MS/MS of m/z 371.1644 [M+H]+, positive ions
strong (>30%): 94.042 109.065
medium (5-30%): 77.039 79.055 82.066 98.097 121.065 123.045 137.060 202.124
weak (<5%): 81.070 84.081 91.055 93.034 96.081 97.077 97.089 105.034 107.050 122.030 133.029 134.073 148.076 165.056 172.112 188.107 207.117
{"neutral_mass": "370.1562", "candidate_formulas": "C17H26N2O5S (+2.4 ppm), C19H23N4O2P (+3.4 ppm), C18H19FN6O2 (+4.8 ppm); 82 CHNOPSFCl formulas within 10 ppm", "formula": "C17H26N2O5S", "fragments": "202.124 C13H16NO+, 137.060 C8H9O2+, 109.065 C7H9O+, 94.042 C6H6O+, 77.039 C6H5+", "diagnostic_ions": "77.039 = phenyl", "smiles": "COc1cccc(C(C(=O)O)N2CCCC(CN(C)S(C)(=O)=O)C2)c1", "instrument": "Bruker timsTOF Pro 2", "collision_energy": "60 eV", "ccs": "181.9"}
